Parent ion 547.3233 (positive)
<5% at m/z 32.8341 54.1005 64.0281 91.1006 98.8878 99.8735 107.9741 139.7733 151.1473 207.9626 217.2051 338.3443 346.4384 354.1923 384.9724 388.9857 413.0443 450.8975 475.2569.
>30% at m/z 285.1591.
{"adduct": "[2M+Na]+", "formula": "C15H22N2O2", "smiles": "CCC1OCCCC1C(=O)Nc1ccc(C)nc1C", "name": "N-(2,6-dimethylpyridin-3-yl)-2-ethyloxane-3-carboxamide", "instrument": "Bruker timsTOF Pro 2", "collision_energy": "stepped 20/40/60 eV", "ccs": "228.9"}
